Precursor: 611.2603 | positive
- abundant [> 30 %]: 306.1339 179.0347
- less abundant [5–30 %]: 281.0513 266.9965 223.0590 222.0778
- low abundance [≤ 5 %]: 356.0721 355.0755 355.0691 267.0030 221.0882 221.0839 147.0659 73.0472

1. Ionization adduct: [2M+H]+
2. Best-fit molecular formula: C16H19NO5
3. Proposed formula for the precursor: C32H39N2O10+
4. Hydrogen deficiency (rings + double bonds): 8
5. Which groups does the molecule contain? carboxylic acid; amide; benzene ring
6. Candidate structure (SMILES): O=C(O)COc1ccc(C(=O)N2CCOCC3(CC3)C2)cc1
7. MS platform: Bruker timsTOF Pro 2
8. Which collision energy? 40 eV
9. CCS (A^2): 233.3
